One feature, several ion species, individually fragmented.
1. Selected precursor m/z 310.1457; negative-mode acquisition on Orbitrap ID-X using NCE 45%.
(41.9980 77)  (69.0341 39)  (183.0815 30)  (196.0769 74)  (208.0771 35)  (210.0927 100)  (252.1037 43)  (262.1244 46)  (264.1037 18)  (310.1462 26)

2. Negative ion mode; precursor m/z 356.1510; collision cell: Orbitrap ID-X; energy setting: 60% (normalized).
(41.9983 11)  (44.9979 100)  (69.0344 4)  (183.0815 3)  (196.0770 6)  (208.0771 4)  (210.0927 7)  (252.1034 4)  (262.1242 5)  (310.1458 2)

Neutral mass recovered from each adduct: 311.1530 from 310.1457 as [M-H]-, 311.1528 from 356.1510 as [M+HCOO]-.
1. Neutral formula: C19H21NO3
2. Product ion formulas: from the [M+HCOO]- precursor, 262.1242 C18H16NO-, 210.0927 C14H12NO-, 208.0771 C14H10NO-, 196.0770 C13H10NO-, 41.9983 CNO-
3. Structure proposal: O=C(NCC1(O)CCOCC1)c1ccc(-c2ccccc2)cc1
